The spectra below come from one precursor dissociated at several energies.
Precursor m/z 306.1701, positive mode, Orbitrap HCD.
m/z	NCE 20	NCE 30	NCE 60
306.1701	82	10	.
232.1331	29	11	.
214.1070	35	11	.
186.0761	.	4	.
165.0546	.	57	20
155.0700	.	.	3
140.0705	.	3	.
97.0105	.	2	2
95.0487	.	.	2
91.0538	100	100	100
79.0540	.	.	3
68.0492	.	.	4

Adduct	[M+H]+
Fragments	232.1331 C14H18NO2+, 214.1070 C10H16NO4+, 165.0546 C9H9O3+, 91.0538 C7H7+
Formula	C17H23NO4
Class	Carboxylic acids and derivatives
Smiles	CCOC(=O)C1CCC(C(=O)OCC)N1Cc1ccccc1
